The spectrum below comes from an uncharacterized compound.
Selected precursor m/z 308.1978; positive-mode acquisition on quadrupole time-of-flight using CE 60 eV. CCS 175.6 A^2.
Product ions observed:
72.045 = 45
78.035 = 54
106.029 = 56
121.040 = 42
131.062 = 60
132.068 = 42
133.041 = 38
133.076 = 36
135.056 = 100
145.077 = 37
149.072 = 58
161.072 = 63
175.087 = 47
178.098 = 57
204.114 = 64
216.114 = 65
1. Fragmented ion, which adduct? [M+H]+
2. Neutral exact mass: 307.1896
3. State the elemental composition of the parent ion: C16H26N3O3+
4. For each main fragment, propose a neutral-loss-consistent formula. 216.114 C12H14N3O+; 204.114 C11H14N3O+; 135.056 C7H7N2O+
5. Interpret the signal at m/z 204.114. C11H14N3O+
6. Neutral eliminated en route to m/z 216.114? C4H12O2
7. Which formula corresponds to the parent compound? C16H25N3O3
8. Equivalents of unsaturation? 6
9. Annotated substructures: amide; methoxy; aniline nitrogen; pyridine; morpholine
10. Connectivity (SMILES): COCC1CN(c2ccc(C(=O)N(C)C)cn2)CC(C)(C)O1
11. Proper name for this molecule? 6-[6-(methoxymethyl)-2,2-dimethylmorpholin-4-yl]-N,N-dimethylpyridine-3-carboxamide
